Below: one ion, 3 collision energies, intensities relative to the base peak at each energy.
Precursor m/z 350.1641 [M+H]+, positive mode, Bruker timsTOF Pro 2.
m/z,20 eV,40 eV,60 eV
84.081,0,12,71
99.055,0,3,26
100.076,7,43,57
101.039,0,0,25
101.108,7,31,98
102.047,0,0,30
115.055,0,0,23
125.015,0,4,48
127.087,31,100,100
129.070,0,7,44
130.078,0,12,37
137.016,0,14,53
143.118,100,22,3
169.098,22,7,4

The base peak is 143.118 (C7H15N2O+) when the collision energy is low and 127.087 (C6H11N2O+) when it is high.
FORMULA: C18H24ClN3O2
SMILES: CC(=O)N1CCCN(C(=O)NCC2(c3ccc(Cl)cc3)CC2)CC1
